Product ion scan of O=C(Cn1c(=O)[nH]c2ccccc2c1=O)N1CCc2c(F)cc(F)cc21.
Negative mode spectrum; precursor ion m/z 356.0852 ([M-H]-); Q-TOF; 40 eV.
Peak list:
Mid (5 to 30%): 152.0321 154.0478 201.0304
High (over 30%): 157.0409
Collision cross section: 187.4
